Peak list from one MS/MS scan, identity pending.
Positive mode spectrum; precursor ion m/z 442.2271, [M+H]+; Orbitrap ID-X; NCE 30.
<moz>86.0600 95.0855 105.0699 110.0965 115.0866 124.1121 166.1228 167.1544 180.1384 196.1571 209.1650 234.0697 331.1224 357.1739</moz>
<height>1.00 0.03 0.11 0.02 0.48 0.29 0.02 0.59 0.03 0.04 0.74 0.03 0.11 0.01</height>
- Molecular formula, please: C23H31N5O2S
- Structure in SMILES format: CC(=O)N1CCN(Cc2nnc(C(=O)NCc3ccc(C)cc3)s2)CC12CCCCC2
